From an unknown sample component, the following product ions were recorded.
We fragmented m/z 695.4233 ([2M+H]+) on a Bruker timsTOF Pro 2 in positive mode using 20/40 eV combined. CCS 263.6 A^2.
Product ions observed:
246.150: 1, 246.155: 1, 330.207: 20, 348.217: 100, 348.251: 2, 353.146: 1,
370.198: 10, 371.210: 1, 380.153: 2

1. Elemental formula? C20H29NO4
2. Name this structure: 1-[2-(4-hydroxyoxan-3-yl)pyrrolidin-1-yl]-2-[4-(propan-2-yl)phenoxy]ethan-1-one
3. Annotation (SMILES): CC(C)c1ccc(OCC(=O)N2CCCC2C2COCCC2O)cc1
